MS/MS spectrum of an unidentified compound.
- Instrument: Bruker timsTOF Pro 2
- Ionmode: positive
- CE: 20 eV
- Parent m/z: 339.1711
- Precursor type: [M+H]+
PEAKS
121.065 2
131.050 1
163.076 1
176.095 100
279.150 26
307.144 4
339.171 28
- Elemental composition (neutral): C20H22N2O3
- Resolved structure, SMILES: COC(=O)C(Cc1ccccc1)Nc1ccc2c(c1)CCC(=O)N2C
